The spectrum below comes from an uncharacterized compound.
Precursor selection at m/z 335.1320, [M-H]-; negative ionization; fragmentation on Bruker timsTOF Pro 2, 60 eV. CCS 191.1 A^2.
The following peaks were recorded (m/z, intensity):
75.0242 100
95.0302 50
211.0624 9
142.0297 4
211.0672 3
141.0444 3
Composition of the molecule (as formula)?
C19H17FN4O
Propose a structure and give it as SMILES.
O=C(Nc1ccc(-c2nnc3n2CCCC3)cc1)c1ccccc1F
